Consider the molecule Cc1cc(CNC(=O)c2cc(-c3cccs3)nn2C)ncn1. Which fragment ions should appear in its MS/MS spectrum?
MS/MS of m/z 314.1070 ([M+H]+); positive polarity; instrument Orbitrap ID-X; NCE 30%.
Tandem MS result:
(123.0789,6) [C6H9N3+]
(150.0660,5) [C7H8N3O+]
(163.0323,2) [C8H7N2S+]
(165.0479,4) [C8H9N2S+]
(191.0271,100) [C9H7N2OS+]
(269.0855,2)
(296.0963,22) [C15H14N5S+]
(314.1068,13) [C15H16N5OS+]
